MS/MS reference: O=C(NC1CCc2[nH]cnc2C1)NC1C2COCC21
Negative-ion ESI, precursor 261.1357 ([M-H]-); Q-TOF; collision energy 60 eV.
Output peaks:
• 66.0334 3 = C4H4N-
• 81.0458 13 = C4H5N2-
• 93.0463 100 = C5H5N2-
• 104.0385 6 = C6H4N2-
• 108.0567 4 = C5H6N3-
• 109.0744 5
• 117.0460 13 = C7H5N2-
• 119.0600 20 = C7H7N2-
• 134.0711 2 = C7H8N3-
• 136.0868 26 = C7H10N3-
• 143.0365 3 = C7H3N4-
CCS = 158.4
